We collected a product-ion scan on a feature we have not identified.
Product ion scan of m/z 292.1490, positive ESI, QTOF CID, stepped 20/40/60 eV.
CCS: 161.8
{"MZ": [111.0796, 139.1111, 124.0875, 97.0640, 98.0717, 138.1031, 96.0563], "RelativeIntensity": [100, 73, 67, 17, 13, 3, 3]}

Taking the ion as [M+H]+, the neutral mass is 292.1490 - 1.0073 = 291.1417 Da.
formula_candidates=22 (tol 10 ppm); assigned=C15H21N3OS; error=+4.1 ppm; rdbe=7
Reading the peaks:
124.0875 C6H10N3+, loss of C9H12OS
98.0717 C4H8N3+, loss of C11H14OS
These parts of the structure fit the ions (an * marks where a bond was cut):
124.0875 *c1nnc(C)n1CCC
The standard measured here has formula C15H21N3OS and structure CCCn1c(C)nnc1CS(=O)c1cc(C)ccc1C.
